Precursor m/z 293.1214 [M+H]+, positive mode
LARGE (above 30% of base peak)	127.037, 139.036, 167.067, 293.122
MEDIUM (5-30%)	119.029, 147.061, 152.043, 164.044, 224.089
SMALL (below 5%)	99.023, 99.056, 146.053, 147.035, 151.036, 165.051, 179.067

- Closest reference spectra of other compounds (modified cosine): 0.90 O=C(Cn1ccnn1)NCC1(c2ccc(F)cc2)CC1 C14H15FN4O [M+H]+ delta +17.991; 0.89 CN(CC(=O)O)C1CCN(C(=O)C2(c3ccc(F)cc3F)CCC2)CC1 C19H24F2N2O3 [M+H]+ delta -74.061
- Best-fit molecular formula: C14H14F2N4O
- Label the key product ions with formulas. 167.067 C10H9F2+; 139.036 C8H5F2+; 127.037 C7H5F2+
- Structural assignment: O=C(Cn1ccnn1)NCC1(c2ccc(F)cc2F)CC1
- MS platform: Bruker timsTOF Pro 2
- CE: stepped 20/40/60 eV
- CCS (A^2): 168.0
